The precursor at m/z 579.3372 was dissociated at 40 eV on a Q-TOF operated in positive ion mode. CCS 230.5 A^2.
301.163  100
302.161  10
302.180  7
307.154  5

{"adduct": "[2M+Na]+", "formula": "C14H22N4O2", "precursor_ion": "C28H44N8NaO4+", "rdbe": "6"}
